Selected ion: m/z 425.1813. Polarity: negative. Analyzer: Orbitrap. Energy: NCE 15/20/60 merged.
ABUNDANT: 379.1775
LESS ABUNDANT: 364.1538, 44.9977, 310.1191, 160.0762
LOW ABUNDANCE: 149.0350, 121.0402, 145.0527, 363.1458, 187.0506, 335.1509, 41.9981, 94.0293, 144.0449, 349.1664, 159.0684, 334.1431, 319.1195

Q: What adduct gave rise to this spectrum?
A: [M+HCOO]-
Q: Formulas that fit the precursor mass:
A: C21H27ClF2N2 (0.0 ppm), C11H25ClF4N8 (+1.1 ppm), C11H27F3N6O3S (+3.6 ppm), C21H24N4O3 (-4.6 ppm); 37 CHNOPSFCl formulas within 5 ppm
Q: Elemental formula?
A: C21H24N4O3
Q: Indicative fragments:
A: 41.9981 = cyanate
Q: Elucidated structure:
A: O=C(NCc1cccc(N2CCOCC2)n1)c1ccc2c(c1)NC(=O)C2(C)C
Q: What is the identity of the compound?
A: 3,3-dimethyl-N-{[6-(morpholin-4-yl)pyridin-2-yl]methyl}-2-oxo-2,3-dihydro-1H-indole-6-carboxamide
